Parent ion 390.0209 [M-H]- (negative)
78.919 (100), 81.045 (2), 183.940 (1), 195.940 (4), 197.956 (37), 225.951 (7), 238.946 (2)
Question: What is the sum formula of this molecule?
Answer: C15H14BrN5O3
Question: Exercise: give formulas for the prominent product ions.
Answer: 225.951 C8H5BrNO2-; 197.956 C7H5BrNO-; 195.940 C7H3BrNO-; 78.919 Br-
Question: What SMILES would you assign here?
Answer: O=C1COc2cc(Br)cc(C(=O)NCc3nncn3C3CC3)c2N1
Question: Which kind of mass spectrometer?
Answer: Bruker timsTOF Pro 2
Question: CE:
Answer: 60 eV
Question: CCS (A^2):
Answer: 177.9
